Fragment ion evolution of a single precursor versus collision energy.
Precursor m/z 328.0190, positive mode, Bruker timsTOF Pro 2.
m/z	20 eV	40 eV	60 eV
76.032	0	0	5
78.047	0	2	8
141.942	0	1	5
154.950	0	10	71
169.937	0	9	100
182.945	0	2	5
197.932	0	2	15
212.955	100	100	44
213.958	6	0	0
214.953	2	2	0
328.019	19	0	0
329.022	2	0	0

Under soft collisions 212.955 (C8H6BrO2+) leads; under hard collisions 169.937 (C6H3BrO+) leads.
1. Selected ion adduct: [M+H]+
2. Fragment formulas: 212.955 C8H6BrO2+, 197.932 C7H3BrO2+, 169.937 C6H3BrO+, 154.950 C6H4Br+
3. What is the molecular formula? C13H14BrNO4
4. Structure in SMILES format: COc1cc(Br)ccc1C(=O)N1CCC(C(=O)O)C1
